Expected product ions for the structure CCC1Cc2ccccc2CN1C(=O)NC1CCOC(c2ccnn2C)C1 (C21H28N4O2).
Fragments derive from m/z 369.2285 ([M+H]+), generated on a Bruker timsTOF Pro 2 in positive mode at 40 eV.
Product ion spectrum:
30-100%: m/z 145.1018 [C11H13+]
5-30%: m/z 105.0704 [C8H9+], 117.0705 [C9H9+], 121.0767 [C7H9N2+], 135.0922 [C8H11N2+], 147.0923 [C9H11N2+], 165.1029 [C9H13N2O+], 208.1086 [C10H14N3O2+]
